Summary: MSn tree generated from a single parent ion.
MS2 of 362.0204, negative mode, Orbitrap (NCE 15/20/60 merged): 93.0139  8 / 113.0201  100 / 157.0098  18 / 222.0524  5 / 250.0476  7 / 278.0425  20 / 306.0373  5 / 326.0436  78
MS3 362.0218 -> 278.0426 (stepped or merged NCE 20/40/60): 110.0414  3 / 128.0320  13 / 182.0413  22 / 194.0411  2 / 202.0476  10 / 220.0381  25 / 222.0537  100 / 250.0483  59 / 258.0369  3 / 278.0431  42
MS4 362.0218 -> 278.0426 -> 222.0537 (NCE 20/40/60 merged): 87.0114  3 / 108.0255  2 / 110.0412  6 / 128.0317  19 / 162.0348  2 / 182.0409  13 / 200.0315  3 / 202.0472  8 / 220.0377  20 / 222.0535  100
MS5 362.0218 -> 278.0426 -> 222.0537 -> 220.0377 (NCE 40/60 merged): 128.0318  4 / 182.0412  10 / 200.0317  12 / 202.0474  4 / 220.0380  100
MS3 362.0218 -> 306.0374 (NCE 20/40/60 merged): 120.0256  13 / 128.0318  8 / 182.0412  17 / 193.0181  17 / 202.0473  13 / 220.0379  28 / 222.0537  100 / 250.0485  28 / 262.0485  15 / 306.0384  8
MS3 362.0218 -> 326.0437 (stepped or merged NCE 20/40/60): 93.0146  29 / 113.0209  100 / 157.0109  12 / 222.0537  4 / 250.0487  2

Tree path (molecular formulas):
C15H9ClF4NO3- -(CH2ClFO)-> C14H7F3NO2- -(C2O2)-> C12H7F3N- -(H2)-> C12H5F3N-
C15H9ClF4NO3- -(ClFH2)-> C15H7F3NO3-
C15H9ClF4NO3- -(ClH)-> C15H8F4NO3-
Adduct: [M+Cl]-
Formula: C15H9F4NO3
Smiles: O=C(COC(=O)c1ccc(F)cc1F)Nc1cc(F)cc(F)c1
